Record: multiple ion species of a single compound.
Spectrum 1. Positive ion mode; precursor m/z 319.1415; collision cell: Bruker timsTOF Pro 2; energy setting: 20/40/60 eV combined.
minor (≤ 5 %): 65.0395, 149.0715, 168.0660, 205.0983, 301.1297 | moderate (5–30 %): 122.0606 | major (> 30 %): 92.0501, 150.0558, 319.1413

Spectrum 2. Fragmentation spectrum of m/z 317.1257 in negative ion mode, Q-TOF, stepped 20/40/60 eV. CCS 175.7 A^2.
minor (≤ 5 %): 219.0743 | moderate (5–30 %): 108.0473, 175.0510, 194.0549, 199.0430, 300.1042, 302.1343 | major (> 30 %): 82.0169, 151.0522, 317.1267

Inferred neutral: 318.1342 from 319.1415 as [M+H]+, 318.1330 from 317.1257 as [M-H]-
Which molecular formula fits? C15H18N4O4. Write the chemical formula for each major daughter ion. from the [M-H]- precursor, 175.0510 C9H7N2O2-; 151.0522 C7H7N2O2-; 108.0473 C6H6NO-; 82.0169 C3H2N2O-. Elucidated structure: c1c(C)cnc(C(=O)NC2COCC2Oc2cn[nH]c2)c1OC.
